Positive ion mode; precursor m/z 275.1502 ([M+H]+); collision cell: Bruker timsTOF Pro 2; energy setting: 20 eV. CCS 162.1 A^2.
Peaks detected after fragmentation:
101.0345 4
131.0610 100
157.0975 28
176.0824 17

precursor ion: C14H19N4O2+
formula: C14H18N4O2
groups: amide; aniline nitrogen; nitrile; urea; benzene ring
smiles: CC(C)CNC(=O)NC(=O)CNc1ccccc1C#N
